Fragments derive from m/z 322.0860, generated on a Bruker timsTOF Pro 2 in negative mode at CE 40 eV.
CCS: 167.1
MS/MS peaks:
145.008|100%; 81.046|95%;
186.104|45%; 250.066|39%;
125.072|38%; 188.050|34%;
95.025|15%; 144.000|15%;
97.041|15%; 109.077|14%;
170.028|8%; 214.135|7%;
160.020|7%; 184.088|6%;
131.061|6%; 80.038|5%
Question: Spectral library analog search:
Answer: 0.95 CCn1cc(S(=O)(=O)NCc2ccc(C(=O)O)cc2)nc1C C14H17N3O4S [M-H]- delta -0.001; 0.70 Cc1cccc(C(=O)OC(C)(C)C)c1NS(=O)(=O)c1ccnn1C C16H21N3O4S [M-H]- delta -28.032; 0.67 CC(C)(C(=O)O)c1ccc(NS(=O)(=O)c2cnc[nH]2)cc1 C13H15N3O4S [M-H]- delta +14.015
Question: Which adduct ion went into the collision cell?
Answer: [M-H]-
Question: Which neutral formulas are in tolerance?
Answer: C11H21ClF3NO2S (-0.3 ppm), C12H19F2N3OS2 (-1.5 ppm), C14H17N3O4S (-2.2 ppm), C12H11F2N7O2 (-2.9 ppm), C19H14FNO3 (-7.7 ppm); 62 CHNOPSFCl formulas within 10 ppm
Question: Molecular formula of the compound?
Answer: C14H17N3O4S
Question: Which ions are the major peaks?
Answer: 250.066 C11H12N3O2S-; 188.050 C6H10N3O2S-; 145.008 C4H5N2O2S-; 144.000 C4H4N2O2S-; 81.046 C4H5N2-
Question: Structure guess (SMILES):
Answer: CCn1cc(S(=O)(=O)NCc2cccc(C(=O)O)c2)nc1C
Question: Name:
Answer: 3-[(1-ethyl-2-methyl-1H-imidazole-4-sulfonamido)methyl]benzoic acid
